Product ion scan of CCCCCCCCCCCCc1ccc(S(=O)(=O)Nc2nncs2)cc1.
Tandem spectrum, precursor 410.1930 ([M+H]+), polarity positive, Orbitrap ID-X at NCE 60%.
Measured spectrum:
(55.0541,41)[C4H7+] (57.0698,35)[C4H9+] (91.0541,999)[C7H7+] (105.0698,90)[C8H9+] (123.0266,25)[C7H7S+] (139.0210,40)[C7H7OS+]
